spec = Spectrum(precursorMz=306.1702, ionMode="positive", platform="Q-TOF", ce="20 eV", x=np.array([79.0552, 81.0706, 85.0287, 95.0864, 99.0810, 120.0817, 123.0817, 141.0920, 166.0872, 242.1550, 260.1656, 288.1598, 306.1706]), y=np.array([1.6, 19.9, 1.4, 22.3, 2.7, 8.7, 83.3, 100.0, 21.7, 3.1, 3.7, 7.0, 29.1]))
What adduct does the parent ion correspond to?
[M+H]+
Monoisotopic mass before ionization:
305.1627
Peak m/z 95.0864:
C7H11+
What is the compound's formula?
C17H23NO4
Structure, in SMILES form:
CC1CCC(CCC(=O)NC(Cc2ccccc2)C(=O)O)O1
